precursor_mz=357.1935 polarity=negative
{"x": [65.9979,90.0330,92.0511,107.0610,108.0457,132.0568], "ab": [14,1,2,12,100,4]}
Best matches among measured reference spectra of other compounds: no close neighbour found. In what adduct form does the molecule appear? [M-H]-. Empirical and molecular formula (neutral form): C19H26N4O3. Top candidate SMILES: CC1Cc2c(C(=O)N(Cc3cc(C4CC4)on3)C(C)C)n[nH]c2C(C)O1. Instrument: Bruker timsTOF Pro 2. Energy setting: 60 eV. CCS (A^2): 194.0.
